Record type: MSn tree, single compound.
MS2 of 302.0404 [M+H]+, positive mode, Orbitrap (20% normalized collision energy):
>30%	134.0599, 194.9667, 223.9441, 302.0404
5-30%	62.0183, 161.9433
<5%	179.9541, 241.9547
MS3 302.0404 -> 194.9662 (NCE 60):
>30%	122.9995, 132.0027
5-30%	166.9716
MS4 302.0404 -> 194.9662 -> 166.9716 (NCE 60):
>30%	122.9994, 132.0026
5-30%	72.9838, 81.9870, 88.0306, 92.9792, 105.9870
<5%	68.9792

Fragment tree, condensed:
C16H13ClNOS+ -(C7H9N)-> C9H4ClOS+ -(CO)-> C8H4ClS+
- Which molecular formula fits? C16H12ClNOS
- Structure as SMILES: CN(C(=O)c1sc2ccccc2c1Cl)c1ccccc1
- Common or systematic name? 3-chloro-N-methyl-N-phenyl-1-benzothiophene-2-carboxamide
